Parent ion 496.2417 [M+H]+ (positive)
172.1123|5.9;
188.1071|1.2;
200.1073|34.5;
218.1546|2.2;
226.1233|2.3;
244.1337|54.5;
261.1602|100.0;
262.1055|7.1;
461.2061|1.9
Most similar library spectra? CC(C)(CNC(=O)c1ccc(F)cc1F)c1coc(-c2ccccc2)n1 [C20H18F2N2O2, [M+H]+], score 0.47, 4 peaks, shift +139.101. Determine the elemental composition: C25H32F3N3O4. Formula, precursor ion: C25H33F3N3O4+. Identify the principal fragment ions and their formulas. 262.1055 C12H15F3NO2+; 261.1602 C15H21N2O2+; 244.1337 C15H18NO2+; 200.1073 C13H14NO+; 172.1123 C12H14N+. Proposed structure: CC(Cc1cc2c(c(C(N)=O)c1)N(CCCO)CC2)NCCOc1ccccc1OCC(F)(F)F. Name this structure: Silodosin. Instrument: Orbitrap ID-X. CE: NCE 30.
